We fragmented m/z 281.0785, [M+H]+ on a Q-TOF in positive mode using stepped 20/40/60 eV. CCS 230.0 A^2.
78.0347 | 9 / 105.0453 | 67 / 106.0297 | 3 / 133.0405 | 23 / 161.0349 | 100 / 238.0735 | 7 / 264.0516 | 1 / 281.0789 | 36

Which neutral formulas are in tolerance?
C13H8N6O2 (+1.2 ppm), C12H18ClFO2S (+4.3 ppm), C11H18FO3PS (+5.0 ppm); 48 CHNOPSFCl formulas within 10 ppm
Give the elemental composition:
C13H8N6O2
Enter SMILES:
O=c1[nH]c2cccc(-c3nc(-c4cnccn4)no3)c2[nH]1
